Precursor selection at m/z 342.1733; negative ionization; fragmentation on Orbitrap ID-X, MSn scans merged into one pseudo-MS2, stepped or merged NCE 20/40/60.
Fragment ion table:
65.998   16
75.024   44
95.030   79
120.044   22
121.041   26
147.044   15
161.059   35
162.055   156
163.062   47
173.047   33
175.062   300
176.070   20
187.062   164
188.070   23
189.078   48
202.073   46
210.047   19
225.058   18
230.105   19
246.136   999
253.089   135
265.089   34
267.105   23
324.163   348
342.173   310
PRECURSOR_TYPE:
[M-H]-
Mass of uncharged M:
343.1808
Parent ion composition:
C18H21FN5O-
Fragment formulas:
324.163 C18H19FN5-, 246.136 C12H16N5O-, 175.062 C8H7N4O-
Peak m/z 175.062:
C8H7N4O-
Loss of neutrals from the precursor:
H2O (water) to 324.163
Elemental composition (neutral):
C18H22FN5O
Q: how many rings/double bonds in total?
10
What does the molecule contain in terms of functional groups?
amide, tertiary amine, benzene ring, piperazine, pyrimidine, aryl fluoride
Candidate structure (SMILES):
Cc1nc(N2CCN(C)CC2)nc(C)c1NC(=O)c1cccc(F)c1
